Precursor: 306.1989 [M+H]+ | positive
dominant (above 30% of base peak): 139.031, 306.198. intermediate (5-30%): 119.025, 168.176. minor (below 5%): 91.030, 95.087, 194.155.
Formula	C17H24FN3O
Smiles	CC1CCN(C(=O)Nc2ccc(F)nc2)CC12CCCCC2
Instrument	Bruker timsTOF Pro 2
Collision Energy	stepped 20/40/60 eV
